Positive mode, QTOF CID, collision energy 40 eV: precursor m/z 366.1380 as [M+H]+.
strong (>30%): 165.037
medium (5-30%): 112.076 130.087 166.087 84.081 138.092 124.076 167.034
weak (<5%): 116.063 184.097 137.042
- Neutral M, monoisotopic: 365.1297
- Can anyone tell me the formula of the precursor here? C18H24NO5S+
- Which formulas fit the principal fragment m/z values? 165.037 C9H9OS+, 130.087 C6H12NO2+, 112.076 C6H10NO+
- Identify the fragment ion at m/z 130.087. C6H12NO2+
- The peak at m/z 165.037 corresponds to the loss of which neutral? C9H15NO4
- List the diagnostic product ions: 84.081 = tetrahydropyridinium (piperidine type)
- Formula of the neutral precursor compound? C18H23NO5S
- Double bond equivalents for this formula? 8
- What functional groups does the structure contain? carboxylic acid, amide, benzene ring, piperidine
- Give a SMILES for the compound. c1cc(S(=O)(=O)CCC(=O)N2CCCC(C(=O)O)C2)cc2c1CCC2
